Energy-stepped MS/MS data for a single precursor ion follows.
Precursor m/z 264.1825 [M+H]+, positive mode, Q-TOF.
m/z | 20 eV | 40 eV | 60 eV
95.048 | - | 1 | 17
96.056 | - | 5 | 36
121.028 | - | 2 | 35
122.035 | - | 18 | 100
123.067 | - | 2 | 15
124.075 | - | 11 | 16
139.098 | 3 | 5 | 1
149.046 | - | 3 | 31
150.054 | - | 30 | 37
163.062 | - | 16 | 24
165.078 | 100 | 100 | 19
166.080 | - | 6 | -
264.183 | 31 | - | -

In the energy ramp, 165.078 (C7H9N4O+) starts as the base peak and 122.035 (C5H4N3O+) ends as it.
{"formula": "C13H21N5O", "smiles": "CC(NC(=O)Nc1cnc(N(C)C)nc1)C1CCC1"}
